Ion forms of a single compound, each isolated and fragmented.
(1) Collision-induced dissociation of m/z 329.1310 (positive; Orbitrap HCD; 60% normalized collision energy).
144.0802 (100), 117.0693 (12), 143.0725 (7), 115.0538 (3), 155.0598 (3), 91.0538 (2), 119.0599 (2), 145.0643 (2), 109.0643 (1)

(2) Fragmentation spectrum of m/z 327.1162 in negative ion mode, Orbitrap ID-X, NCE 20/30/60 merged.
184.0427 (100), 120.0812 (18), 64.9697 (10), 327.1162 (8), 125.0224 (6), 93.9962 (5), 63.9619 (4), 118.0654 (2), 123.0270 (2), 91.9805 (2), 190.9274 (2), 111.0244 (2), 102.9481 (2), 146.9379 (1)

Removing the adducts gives 328.1237 from 329.1310 as [M+H]+, 328.1235 from 327.1162 as [M-H]-.
FORMULA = C18H20N2O2S
FRAGMENTS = from the [M+H]+ precursor, 144.0802 C10H10N+; 143.0725 C10H9N+
SMILES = c1ccc2c(CCN(C)S(=O)(=O)c3ccc(C)cc3)c[nH]c2c1
